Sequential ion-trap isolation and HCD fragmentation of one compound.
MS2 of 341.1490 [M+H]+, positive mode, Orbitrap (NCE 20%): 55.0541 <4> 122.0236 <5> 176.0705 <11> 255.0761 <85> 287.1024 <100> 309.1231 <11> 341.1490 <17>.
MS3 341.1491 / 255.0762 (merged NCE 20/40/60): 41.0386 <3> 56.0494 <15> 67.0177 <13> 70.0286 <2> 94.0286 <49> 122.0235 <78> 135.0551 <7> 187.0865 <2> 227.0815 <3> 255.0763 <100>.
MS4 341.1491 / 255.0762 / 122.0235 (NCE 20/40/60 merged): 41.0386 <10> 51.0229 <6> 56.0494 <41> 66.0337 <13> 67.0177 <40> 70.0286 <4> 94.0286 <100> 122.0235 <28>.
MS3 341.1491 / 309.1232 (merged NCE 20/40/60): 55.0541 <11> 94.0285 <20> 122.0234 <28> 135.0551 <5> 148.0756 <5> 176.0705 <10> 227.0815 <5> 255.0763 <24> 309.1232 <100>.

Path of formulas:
C19H21N2O4+, minus C5H10O gives C14H11N2O3+, minus C8H7NO gives C6H4NO2+
C19H21N2O4+, minus CH4O gives C18H17N2O3+
Question: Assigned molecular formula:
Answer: C19H20N2O4
Question: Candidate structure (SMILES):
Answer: COC(=O)c1ccccc1N(C)C(=O)c1ccnc(OCC2CC2)c1
